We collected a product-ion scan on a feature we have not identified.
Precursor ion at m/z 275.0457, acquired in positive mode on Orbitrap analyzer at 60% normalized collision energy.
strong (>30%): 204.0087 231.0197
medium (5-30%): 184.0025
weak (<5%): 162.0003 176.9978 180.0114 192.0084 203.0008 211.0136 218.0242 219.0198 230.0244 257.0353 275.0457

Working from [M+H]+: M = 275.0457 - 1.0073 = 274.0384 Da.
Mass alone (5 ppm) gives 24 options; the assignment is C11H9F3N2OS, error -1.3 ppm, RDBE 7.
Candidate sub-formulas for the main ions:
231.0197 C9H6F3N2S+, loss of C2H4O
204.0087 C8H5F3NS+, loss of C3H5NO
184.0025 C8H4F2NS+, loss of C3H6FNO
Structural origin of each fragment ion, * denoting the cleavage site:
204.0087 *c1nc2cc(C(F)(F)F)ccc2s1
Hence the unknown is OC1CN(c2nc3cc(C(F)(F)F)ccc3s2)C1, corresponding to C11H9F3N2OS.
